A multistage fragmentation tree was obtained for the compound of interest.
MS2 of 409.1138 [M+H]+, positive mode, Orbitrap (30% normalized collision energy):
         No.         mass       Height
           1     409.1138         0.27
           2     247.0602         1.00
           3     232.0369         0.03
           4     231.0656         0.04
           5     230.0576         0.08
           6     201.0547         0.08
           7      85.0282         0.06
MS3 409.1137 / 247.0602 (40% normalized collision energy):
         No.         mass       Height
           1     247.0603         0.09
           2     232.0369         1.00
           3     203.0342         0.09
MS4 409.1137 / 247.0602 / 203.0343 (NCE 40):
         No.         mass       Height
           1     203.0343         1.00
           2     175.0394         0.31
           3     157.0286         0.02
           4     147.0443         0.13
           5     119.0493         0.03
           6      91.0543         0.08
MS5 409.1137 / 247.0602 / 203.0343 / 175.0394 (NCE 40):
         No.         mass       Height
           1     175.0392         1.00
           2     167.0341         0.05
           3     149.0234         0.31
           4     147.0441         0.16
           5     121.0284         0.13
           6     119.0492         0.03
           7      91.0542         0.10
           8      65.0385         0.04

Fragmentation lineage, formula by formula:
C19H21O10+, minus C6H10O5 gives C13H11O5+, minus C2H4O gives C11H7O4+, minus CO gives C10H7O3+
From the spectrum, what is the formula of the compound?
C19H20O10
Class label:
1-benzopyrans
Annotated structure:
O=c1cc(COC2OC(CO)C(O)C(O)C2O)oc2cc3occc3c(OC)c12
Molecule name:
Khelloside
Producer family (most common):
Apiaceae
